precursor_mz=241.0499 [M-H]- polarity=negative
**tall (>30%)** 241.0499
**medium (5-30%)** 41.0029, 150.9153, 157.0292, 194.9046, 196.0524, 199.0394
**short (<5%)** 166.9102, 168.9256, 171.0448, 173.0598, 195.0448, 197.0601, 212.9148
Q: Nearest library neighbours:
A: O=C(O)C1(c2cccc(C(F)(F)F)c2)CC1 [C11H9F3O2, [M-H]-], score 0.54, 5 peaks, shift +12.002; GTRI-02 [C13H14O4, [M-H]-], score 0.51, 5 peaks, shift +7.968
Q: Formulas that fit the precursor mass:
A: C9H11ClN4O2 (+0.5 ppm), C9H19ClOS2 (+2.4 ppm), C14H10O4 (-3.0 ppm); 12 CHNOPSFCl formulas within 5 ppm
Q: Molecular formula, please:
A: C14H10O4
Q: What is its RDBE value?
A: 10
Q: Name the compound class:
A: Phenylpropanoids and polyketides / 2-arylbenzofuran flavonoids
Q: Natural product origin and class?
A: Shikimates and Phenylpropanoids; Isoflavonoids; 2-arylbenzofurans
Q: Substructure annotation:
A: phenol, benzene ring, furan
Q: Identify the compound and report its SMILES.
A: Oc1cc(O)cc(-c2cc3ccc(O)cc3o2)c1
Q: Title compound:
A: Moracin M
Q: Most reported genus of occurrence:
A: Morus
Q: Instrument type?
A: Orbitrap ID-X
Q: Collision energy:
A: merged NCE 20/45/60
